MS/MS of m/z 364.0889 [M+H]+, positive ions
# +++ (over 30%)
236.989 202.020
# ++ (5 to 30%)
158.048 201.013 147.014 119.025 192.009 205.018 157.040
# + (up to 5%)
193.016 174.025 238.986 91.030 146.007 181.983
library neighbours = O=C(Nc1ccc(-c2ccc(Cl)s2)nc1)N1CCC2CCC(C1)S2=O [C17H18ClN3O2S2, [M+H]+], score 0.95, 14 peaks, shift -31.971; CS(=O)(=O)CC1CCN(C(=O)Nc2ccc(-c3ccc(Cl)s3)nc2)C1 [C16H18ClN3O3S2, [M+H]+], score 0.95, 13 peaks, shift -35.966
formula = C17H18ClN3O2S
precursor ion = C17H19ClN3O2S+
fragments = 236.989 C10H6ClN2OS+, 174.025 C9H6N2S+, 119.025 C6H3N2O+
smiles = O=C(Nc1ccc(-c2ccc(Cl)s2)nc1)N1CCC2CCC(O)C21
instrument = Bruker timsTOF Pro 2
collision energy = 60 eV
ccs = 187.4
